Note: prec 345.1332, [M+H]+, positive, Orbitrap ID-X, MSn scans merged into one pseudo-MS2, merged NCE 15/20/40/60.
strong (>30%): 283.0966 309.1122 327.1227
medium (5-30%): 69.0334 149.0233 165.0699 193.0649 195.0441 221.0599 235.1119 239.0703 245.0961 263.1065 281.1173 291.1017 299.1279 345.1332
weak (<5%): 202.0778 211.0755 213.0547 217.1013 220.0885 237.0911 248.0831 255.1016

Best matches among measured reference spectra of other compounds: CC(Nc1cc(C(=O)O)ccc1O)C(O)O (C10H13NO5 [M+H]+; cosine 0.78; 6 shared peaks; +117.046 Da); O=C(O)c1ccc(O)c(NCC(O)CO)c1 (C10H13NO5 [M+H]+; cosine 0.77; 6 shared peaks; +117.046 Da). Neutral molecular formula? C19H20O6. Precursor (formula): C19H21O6+. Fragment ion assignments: 327.1227 C19H19O5+; 309.1122 C19H17O4+; 291.1017 C19H15O3+; 283.0966 C17H15O4+; 281.1173 C18H17O3+; 263.1065 C18H15O2+; 149.0233 C8H5O3+; 69.0334 C4H5O+. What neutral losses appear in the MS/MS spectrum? H2O (water) to 327.1227; H4O2 (two waters) to 309.1122. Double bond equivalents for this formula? 10. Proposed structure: CC1CC(=O)C2=C(C1)CC(O)C1(O)C2C(=O)c2cccc(O)c2C1O. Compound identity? Elmycin A.
